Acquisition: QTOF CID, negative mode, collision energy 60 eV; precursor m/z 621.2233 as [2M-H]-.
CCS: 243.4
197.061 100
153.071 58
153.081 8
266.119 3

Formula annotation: C18H17NO4
Annotate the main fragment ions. 266.119 C17H16NO2-, 153.071 C12H9-
Top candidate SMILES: O=C(O)C1COCCN1C(=O)c1ccc(-c2ccccc2)cc1
